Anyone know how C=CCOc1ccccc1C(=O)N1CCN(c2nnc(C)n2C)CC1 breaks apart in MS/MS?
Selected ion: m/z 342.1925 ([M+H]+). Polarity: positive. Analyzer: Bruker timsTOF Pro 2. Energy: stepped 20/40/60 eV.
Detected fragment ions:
    105.071[0.258] C8H9+
    125.083[0.333] C5H9N4+
    133.029[0.312] C8H5O2+
    133.066[0.187] C9H9O+
    161.061[0.688] C10H9O2+
    182.141[0.800] C8H16N5+
    222.172[0.302]
    342.193[1.000] C18H24N5O2+
CCS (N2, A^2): 176.0
